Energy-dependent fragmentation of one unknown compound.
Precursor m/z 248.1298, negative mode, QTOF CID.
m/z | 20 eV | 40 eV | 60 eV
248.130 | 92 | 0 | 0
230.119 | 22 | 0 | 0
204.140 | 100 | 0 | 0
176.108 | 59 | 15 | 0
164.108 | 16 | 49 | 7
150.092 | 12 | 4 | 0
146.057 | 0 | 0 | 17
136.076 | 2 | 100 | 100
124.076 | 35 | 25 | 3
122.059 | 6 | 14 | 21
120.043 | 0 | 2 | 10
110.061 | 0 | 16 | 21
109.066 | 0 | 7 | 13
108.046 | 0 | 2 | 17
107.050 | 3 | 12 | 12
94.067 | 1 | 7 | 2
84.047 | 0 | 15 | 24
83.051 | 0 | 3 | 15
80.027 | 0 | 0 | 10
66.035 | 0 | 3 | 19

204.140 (C13H18NO-) is most intense at low collision energy but is overtaken by 136.076 (C8H10NO-) at high collision energy.
- Precursor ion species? [M-H]-
- What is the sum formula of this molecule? C14H19NO3
- SMILES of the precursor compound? C=C1CC(C)(C(=O)NC2CC2C2CC2C(=O)O)C1
- Which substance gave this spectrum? (1RS,1'RS&,2RS,2'RS&)-2'-(1-methyl-3-methylidenecyclobutaneamido)-[1,1'-bi(cyclopropane)]-2-carboxylic acid
